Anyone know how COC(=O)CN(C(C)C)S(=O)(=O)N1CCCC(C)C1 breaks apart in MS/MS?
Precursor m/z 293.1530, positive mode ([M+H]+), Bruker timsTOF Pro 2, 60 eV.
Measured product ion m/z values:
67.0544 ... 5 [C5H7+]
68.0497 ... 8 [C4H6N+]
69.0697 ... 43 [C5H9+]
70.0652 ... 24 [C4H8N+]
79.0542 ... 13 [C6H7+]
81.0704 ... 12 [C6H9+]
82.0650 ... 12 [C5H8N+]
83.0734 ... 8 [C5H9N+]
84.0808 ... 33 [C5H10N+]
93.9959 ... 47 [CH4NO2S+]
94.9799 ... 49
95.9917 ... 4
96.0811 ... 10 [C6H10N+]
96.9750 ... 2
98.0968 ... 100 [C6H12N+]
100.1126 ... 6 [C6H14N+]
124.0066 ... 13 [C2H6NO3S+]
CCS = 159.7
